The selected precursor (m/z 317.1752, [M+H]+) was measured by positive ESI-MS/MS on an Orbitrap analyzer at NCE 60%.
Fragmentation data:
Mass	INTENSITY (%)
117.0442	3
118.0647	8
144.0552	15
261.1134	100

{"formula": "C20H20N4", "smiles": "CCC(C)n1c(-c2ccc(C)cc2)nc2nc3ccccc3nc21", "name": "1-sec-butyl-2-(4-methylphenyl)-1H-imidazo[4,5-b]quinoxaline"}
